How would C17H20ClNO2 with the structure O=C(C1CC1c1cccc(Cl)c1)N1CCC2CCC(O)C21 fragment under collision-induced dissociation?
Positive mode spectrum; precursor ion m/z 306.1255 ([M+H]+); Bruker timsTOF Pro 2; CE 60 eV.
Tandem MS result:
x = 144.0576 intensity = 1.00
x = 115.0550 intensity = 0.68
x = 116.0626 intensity = 0.56
x = 110.0971 intensity = 0.18
x = 77.0395 intensity = 0.13
x = 91.0553 intensity = 0.10
x = 161.0160 intensity = 0.08
x = 126.0476 intensity = 0.06
x = 125.0163 intensity = 0.06
x = 93.0708 intensity = 0.05
x = 143.0502 intensity = 0.03
x = 82.0663 intensity = 0.03
